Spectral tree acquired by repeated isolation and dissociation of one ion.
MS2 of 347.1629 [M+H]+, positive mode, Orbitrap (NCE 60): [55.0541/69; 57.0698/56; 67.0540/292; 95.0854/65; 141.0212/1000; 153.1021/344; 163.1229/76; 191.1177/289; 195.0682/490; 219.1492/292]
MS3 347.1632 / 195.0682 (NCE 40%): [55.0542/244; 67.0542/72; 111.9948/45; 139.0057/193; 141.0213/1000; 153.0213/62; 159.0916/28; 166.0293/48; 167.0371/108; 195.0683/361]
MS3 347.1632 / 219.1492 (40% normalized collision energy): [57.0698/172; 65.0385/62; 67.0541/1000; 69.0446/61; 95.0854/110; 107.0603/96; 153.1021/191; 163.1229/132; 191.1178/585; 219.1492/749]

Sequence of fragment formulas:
C18H24ClN4O+, minus C8H12N2O gives C10H12ClN2+
C18H24ClN4O+, minus C5H5ClN2 gives C13H19N2O+
FORMULA	C18H23ClN4O
SMILES	CC(C)(C)c1ccc(=O)n(C2CCN(c3ccncc3Cl)CC2)n1
